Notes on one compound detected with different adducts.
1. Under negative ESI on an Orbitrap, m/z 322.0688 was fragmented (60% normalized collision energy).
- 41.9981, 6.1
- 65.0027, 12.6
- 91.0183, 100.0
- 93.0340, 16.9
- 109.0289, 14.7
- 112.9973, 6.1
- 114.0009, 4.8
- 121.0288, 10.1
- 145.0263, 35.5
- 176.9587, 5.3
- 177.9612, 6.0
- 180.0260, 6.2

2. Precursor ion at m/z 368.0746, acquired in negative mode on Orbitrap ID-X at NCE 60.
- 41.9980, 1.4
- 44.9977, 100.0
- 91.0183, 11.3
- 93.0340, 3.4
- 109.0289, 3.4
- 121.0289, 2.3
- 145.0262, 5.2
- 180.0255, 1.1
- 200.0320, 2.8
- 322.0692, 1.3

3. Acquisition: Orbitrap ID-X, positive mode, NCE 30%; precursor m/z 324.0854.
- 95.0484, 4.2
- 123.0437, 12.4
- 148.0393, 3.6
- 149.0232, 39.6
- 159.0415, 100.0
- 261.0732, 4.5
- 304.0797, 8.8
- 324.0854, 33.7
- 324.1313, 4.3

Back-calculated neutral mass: 323.0761 from 322.0688 as [M-H]-; 323.0764 from 368.0746 as [M+HCOO]-; 323.0781 from 324.0854 as [M+H]+.
Formula: C16H12F3NO3
Fragments: from the [M+H]+ precursor, 159.0415 C8H6F3+, 149.0232 C8H5O3+, 148.0393 C8H6NO2+, 123.0437 C7H7O2+, 95.0484 C6H7O+
Smiles: O=C(NCc1cccc(C(F)(F)F)c1)c1ccc2c(c1)OCO2
